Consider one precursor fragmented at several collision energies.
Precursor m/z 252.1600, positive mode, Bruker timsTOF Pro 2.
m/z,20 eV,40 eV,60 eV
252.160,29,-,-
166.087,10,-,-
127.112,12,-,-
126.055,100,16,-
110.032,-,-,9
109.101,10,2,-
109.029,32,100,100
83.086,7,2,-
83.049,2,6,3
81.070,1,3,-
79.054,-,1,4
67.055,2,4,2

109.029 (C6H5O2+) becomes the base peak at high energy, while 126.055 (C6H8NO2+) holds that role at low energy.
Which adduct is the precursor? [M+H]+. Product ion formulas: 127.112 C8H15O+, 126.055 C6H8NO2+, 109.029 C6H5O2+. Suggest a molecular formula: C14H21NO3. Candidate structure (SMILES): CCC(NC(=O)c1ccc(C)o1)C1CCOCC1.
